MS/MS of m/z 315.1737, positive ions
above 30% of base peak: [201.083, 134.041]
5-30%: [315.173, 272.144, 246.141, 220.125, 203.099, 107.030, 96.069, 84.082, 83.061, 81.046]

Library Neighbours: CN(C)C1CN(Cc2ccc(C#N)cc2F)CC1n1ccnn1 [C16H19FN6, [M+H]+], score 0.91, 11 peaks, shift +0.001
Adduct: [M+H]+
Formula: C16H19FN6
Smiles: CN(C)C1CN(Cc2cccc(C#N)c2F)CC1n1ccnn1
Instrument: Bruker timsTOF Pro 2
Collision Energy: 20/40/60 eV combined
Ccs: 174.8
